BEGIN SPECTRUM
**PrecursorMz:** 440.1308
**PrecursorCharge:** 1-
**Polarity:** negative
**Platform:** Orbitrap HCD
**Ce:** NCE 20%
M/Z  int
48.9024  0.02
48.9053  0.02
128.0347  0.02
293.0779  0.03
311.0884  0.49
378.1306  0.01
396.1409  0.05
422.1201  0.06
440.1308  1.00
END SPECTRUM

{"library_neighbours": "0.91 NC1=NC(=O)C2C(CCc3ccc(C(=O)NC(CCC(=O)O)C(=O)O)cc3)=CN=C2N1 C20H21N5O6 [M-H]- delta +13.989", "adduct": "[M-H]-", "candidate_formulas": "C13H28N7O4PS2 (-0.2 ppm), C12H29Cl2N5O8 (-2.8 ppm), C18H26ClF2NO7 (+3.4 ppm), C19H19N7O6 (-3.6 ppm), C16H28ClF4NO4S (+3.9 ppm); 114 CHNOPSFCl formulas within 5 ppm", "formula": "C19H19N7O6", "precursor_ion": "C19H18N7O6-", "fragments": "422.1201 C19H16N7O5-, 396.1409 C18H18N7O4-", "class": "Organic acids and derivatives > Carboxylic acids and derivatives > Amino acids, peptides, and analogues", "np_class": "Alkaloids > Pseudoalkaloids", "groups": "carboxylic acid, amide, aniline nitrogen, benzene ring, pyrimidine", "name": "2-((4-((2-Amino-4-Oxo-1H-Pteridin-6-Yl)Methylamino)Benzoyl)Amino)Pentanedioic Acid", "smiles": "Nc1nc(=O)c2nc(CNc3ccc(C(=O)NC(CCC(=O)O)C(=O)O)cc3)cnc2[nH]1", "reported_from": "Arabidopsis thaliana, Angelica sinensis, Phaseolus vulgaris, Homo sapiens and others"}
